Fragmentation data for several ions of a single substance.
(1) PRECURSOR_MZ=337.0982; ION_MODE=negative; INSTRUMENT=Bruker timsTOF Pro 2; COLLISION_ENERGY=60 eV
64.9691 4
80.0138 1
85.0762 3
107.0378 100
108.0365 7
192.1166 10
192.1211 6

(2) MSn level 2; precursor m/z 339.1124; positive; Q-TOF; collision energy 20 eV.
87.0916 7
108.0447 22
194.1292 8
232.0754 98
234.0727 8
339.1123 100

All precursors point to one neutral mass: 338.1055 from 337.0982 as [M-H]-, 338.1051 from 339.1124 as [M+H]+.
1. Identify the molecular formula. C14H18N4O4S
2. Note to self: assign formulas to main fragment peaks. from the [M-H]- precursor, 64.9691 HO2S-
3. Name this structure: 2-({4-[(1,2-oxazol-3-yl)methanesulfonyl]piperazin-1-yl}methyl)pyridin-3-ol
4. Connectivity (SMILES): O=S(=O)(Cc1ccon1)N1CCN(Cc2ncccc2O)CC1
